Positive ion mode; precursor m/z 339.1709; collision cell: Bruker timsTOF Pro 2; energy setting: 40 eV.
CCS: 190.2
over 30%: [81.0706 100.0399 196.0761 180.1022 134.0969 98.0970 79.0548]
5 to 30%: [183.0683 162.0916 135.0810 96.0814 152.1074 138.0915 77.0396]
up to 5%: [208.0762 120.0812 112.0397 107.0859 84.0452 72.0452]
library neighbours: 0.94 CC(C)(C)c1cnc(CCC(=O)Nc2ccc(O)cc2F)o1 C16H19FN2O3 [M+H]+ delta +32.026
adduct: [M+H]+
neutral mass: 338.1630
candidate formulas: C15H25F3N2OS (-1.0 ppm), C20H22N2O3 (+1.7 ppm), C10H23FN8O2S (-3.7 ppm), C18H19FN6 (-5.6 ppm); 44 CHNOPSFCl formulas within 10 ppm
formula: C20H22N2O3
fragments: 196.0761 C13H10NO+; 183.0683 C12H9NO+; 180.1022 C10H14NO2+; 134.0969 C9H12N+; 98.0970 C6H12N+
diagnostic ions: 77.0396 = phenyl
smiles: O=C(CCc1ncc(C(C)(C)C)o1)Nc1cccc2ccc(O)cc12
